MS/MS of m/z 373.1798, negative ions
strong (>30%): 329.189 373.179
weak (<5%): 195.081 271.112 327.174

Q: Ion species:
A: [M-H]-
Q: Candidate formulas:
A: C25H26O3 (-3.0 ppm), C17H27FN2O6 (+4.7 ppm), C12H25F3N6O4 (-5.0 ppm); 37 CHNOPSFCl formulas within 5 ppm
Q: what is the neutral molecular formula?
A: C25H26O3
Q: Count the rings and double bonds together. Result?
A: 13
Q: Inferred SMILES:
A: O=C(O)C=Cc1ccc(-c2ccc(O)c(C34CC5CC(CC(C5)C3)C4)c2)cc1
Q: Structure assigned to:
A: Adarotene
Q: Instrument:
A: Orbitrap ID-X, MSn scans merged into one pseudo-MS2
Q: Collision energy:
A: stepped or merged NCE 20/40/60
